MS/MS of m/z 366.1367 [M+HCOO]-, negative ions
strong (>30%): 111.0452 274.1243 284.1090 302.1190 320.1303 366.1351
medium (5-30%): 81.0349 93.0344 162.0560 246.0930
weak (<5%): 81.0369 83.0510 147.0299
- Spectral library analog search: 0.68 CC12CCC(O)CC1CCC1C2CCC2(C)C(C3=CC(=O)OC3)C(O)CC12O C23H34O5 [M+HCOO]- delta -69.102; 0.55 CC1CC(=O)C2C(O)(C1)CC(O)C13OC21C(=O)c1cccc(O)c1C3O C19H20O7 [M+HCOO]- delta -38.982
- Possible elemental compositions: C17H20FNO4 (+2.7 ppm), C12H20F5NO3 (+6.7 ppm), C17H21ClFN3 (-7.2 ppm), C7H22Cl2FN9 (+8.0 ppm); 34 CHNOPSFCl formulas within 10 ppm
- Best-fit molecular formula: C17H20FNO4
- Fragment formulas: 320.1303 C17H19FNO4-; 302.1190 C17H17FNO3-; 284.1090 C17H15FNO2-; 274.1243 C16H17FNO2-; 246.0930 C17H12NO-; 162.0560 C9H8NO2-; 111.0452 C6H7O2-; 81.0349 C5H5O-
- Precursor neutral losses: CH2O2 (formic acid from the adduct) to 320.1303
- Structure, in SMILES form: O=C(NC1CC(c2ccccc2F)C1)C1=CC(O)C(O)C(O)C1
- Identify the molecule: (3R,4S,5R)-3,4,5-trihydroxy-N-[(1r,3r)-3-(2-fluorophenyl)cyclobutyl]cyclohex-1-ene-1-carboxamide
- Instrument: Bruker timsTOF Pro 2
- Energy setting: stepped 20/40/60 eV
- CCS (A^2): 188.9
